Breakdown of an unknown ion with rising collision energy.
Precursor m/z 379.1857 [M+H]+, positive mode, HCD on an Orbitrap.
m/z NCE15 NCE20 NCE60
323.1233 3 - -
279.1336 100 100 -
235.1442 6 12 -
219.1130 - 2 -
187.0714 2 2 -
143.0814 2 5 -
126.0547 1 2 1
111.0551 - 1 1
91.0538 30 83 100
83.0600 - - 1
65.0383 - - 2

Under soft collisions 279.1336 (C14H19N2O4+) leads; under hard collisions 91.0538 (C7H7+) leads.
For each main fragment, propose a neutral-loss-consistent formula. 279.1336 C14H19N2O4+, 235.1442 C13H19N2O2+, 91.0538 C7H7+. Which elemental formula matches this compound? C19H26N2O6. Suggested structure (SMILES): COC(=O)C1CC(NC(=O)OC(C)(C)C)CN1C(=O)OCc1ccccc1.
